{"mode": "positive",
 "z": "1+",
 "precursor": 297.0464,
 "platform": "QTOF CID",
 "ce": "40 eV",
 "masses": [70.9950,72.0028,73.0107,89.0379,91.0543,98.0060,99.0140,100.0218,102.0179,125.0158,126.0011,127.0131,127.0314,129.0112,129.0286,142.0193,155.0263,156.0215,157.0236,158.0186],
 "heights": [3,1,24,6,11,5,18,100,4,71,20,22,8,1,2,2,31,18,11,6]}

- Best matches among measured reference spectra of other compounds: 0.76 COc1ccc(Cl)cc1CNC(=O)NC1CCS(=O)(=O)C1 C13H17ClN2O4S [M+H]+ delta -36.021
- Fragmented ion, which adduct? [M+H]+
- Formula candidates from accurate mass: C13H13ClN2O2S (+1.7 ppm), C9H17N2O3PS2 (-9.1 ppm), C16H9FN2OS (-9.6 ppm), C12H10FN2O4P (+9.8 ppm); 74 CHNOPSFCl formulas within 10 ppm
- State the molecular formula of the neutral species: C13H13ClN2O2S
- What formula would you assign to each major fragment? 156.0215 C7H7ClNO+, 155.0263 C8H8ClO+, 127.0314 C7H8Cl+, 126.0011 C5H4NOS+, 125.0158 C7H6Cl+, 100.0218 C4H6NS+, 99.0140 C4H5NS+, 91.0543 C7H7+
- DBE: 8
- Propose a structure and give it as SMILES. COc1ccc(Cl)cc1CNC(=O)c1scnc1C
